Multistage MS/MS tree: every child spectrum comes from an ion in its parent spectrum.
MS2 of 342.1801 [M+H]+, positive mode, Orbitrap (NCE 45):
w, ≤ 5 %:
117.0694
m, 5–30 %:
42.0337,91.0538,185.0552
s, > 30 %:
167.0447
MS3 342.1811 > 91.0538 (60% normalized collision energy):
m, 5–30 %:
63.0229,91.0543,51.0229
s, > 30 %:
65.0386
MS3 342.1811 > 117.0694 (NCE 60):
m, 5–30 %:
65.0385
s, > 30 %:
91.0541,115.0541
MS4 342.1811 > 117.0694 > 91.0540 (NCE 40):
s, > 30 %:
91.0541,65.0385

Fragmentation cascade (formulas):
C19H24N3O3+ -(C12H17N3O3)-> C7H7+
C19H24N3O3+ -(C10H15N3O3)-> C9H9+ -(C2H2)-> C7H7+
Question: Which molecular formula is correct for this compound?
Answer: C19H23N3O3
Question: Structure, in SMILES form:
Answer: COc1ncnc(OC)c1C(=O)N1CCC(Cc2ccccc2)CC1
